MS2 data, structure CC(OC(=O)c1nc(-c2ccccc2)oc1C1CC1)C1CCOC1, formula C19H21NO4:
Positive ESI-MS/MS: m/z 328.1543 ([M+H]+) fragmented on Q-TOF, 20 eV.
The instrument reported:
1) 81.0706 | 5
2) 99.0810 | 36
3) 184.0762 | 7
4) 212.0709 | 96
5) 230.0817 | 100
6) 328.1557 | 8
CCS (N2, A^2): 177.1
